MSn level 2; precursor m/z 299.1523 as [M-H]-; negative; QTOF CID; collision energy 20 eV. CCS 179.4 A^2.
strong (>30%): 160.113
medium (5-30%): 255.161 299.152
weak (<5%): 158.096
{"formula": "C16H20N4O2", "precursor_ion": "C16H19N4O2-", "fragments": "255.161 C15H19N4-; 160.113 C11H14N-", "smiles": "CC1CCCN(Cc2cn(CC(=O)O)nn2)c2ccccc21"}
